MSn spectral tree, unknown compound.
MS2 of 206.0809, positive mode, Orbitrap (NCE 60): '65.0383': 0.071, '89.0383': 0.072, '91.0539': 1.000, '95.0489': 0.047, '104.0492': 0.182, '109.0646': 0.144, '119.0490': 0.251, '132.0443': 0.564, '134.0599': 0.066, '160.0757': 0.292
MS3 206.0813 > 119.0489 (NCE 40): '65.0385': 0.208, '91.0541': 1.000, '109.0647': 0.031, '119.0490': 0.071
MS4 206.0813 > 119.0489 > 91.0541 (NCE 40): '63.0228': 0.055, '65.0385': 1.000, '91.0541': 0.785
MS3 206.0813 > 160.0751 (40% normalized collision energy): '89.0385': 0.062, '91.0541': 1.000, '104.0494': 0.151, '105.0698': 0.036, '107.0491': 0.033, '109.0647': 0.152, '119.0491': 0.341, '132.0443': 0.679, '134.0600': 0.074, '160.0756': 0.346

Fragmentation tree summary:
C11H12NO3+ -(C3H5NO2)-> C8H7O+ -(CO)-> C7H7+
C11H12NO3+ -(CH2O2)-> C10H10NO+
{"adduct": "[M+H]+", "formula": "C11H11NO3", "smiles": "CC(C(=O)O)N1Cc2ccccc2C1=O"}
